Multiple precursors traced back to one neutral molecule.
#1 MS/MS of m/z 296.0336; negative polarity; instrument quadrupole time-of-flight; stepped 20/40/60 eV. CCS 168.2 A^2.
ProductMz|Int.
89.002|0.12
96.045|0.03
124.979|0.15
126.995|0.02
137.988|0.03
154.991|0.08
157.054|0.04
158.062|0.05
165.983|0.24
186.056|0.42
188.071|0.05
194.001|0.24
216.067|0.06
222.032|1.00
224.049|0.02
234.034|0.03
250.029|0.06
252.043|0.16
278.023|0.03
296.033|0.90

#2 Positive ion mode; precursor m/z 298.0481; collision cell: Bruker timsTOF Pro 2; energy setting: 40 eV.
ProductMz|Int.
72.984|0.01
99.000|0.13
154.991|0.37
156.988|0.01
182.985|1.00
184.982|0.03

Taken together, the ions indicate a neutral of 297.0409 from 296.0336 as [M-H]-; 297.0408 from 298.0481 as [M+H]+.
Formula: C13H12ClNO5
Fragments: from the [M-H]- precursor, 252.043 C12H11ClNO3-; 222.032 C11H9ClNO2-; 194.001 C9H5ClNO2-; 186.056 C11H8NO2-; 165.983 C8H3ClO2-
Smiles: O=C(O)C1CCCN1C(=O)c1cc(Cl)c2c(c1)OCO2
